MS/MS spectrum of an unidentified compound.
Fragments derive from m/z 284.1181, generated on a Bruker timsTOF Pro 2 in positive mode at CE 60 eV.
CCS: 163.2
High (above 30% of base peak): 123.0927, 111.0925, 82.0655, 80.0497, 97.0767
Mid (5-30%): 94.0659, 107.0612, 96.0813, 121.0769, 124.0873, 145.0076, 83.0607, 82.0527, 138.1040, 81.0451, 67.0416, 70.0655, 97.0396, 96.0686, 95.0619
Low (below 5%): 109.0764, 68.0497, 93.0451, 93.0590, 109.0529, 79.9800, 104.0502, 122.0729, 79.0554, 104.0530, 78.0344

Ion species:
[M+H]+
Give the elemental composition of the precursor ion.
C11H18N5O2S+
Going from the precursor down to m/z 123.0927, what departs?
C4H7N3O2S
Molecular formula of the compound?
C11H17N5O2S
Rings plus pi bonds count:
6
Translate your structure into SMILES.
c1c(S(=O)(=O)NCc2c(C)nn(C)c2C)cnn1C
